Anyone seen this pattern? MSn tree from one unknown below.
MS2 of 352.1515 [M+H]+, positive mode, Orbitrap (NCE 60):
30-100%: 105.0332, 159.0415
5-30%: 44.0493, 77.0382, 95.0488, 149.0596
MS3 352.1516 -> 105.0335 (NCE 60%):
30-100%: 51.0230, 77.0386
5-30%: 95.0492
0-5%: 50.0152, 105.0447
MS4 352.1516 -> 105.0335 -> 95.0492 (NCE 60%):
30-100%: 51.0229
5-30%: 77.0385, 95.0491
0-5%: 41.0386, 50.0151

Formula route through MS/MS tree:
C19H21F3NO2+ -(C12H16F3NO)-> C7H5O+
Question: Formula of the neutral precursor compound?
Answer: C19H20F3NO2
Question: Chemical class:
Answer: Benzene and substituted derivatives / Benzoic acids and derivatives
Question: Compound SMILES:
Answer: CC(Cc1cccc(C(F)(F)F)c1)NCCOC(=O)c1ccccc1
Question: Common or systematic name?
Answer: benfluorex
